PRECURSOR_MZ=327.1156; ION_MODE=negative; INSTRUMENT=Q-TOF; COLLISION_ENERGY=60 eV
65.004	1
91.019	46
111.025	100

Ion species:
[M-H]-
Mass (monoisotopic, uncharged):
328.1223
Q: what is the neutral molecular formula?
C18H17FN2O3
Peak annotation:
111.025 C6H4FO-, 91.019 C6H3O-
Which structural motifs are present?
amide, phenol, benzene ring, aryl fluoride
Q: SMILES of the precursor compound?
Cc1ccc(C(=O)NC2CC2)cc1NC(=O)c1c(O)cccc1F
